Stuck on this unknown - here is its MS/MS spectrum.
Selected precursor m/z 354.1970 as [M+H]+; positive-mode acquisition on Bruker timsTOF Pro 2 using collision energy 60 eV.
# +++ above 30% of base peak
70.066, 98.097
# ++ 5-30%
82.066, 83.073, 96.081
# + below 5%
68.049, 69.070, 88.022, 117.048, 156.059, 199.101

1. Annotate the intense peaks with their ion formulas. 98.097 C6H12N+, 96.081 C6H10N+, 70.066 C4H8N+
2. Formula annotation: C16H27N5O2S
3. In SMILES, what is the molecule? CCc1nsc(N2CCN(C(=O)COC3CCN(C)CC3)CC2)n1
4. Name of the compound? 1-[4-(3-ethyl-1,2,4-thiadiazol-5-yl)piperazin-1-yl]-2-[(1-methylpiperidin-4-yl)oxy]ethan-1-one
